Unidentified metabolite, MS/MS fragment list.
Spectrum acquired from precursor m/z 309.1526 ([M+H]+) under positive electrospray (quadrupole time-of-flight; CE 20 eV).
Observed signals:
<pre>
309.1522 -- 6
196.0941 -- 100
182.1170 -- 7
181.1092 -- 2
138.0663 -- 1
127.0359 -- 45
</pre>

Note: [M+H]+ assumed; M = 309.1526 - 1.0073 = 308.1453 Da.
Of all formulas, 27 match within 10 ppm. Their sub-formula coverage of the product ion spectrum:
C15H18F2N4O +1.5 ppm, 99%
C8H15F3N10 +6.5 ppm, 93%
C10H21FN6O2S +7.3 ppm, 71%
Result: C15H18F2N4O explains the most MS/MS signal at +1.5 ppm, RDBE 8.
Taking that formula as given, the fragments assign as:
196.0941 C11H12F2N+, loss of C4H7N3O
182.1170 C8H14N4O+, loss of C7H5F2
127.0359 C7H5F2+, loss of C8H14N4O
Annotated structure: 5-({cyclopropyl[(2,4-difluorophenyl)methyl]amino}methyl)-N,N-dimethyl-1,2,4-oxadiazol-3-amine (C15H18F2N4O), c1(F)ccc(CN(Cc2nc(N(C)C)no2)C2CC2)c(F)c1
